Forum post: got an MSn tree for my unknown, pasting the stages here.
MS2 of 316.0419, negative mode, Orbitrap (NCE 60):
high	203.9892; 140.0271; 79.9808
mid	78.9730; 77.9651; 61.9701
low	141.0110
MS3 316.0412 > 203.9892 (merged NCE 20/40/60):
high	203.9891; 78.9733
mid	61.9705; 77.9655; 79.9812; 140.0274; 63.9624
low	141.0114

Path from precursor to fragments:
C13H15ClNO4S- -(C6H8O2)-> C7H7ClNO2S-
adduct	[M-H]-
formula	C13H16ClNO4S
smiles	Cc1cc(Cl)ccc1S(=O)(=O)NCC1(C(=O)O)CCC1
